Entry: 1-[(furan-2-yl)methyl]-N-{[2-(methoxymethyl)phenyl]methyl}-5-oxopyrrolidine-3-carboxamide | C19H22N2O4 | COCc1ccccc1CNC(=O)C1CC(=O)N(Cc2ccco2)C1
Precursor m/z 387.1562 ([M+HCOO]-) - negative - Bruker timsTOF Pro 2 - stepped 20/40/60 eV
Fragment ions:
97.017	4
98.025	21
232.098	47
341.150	100
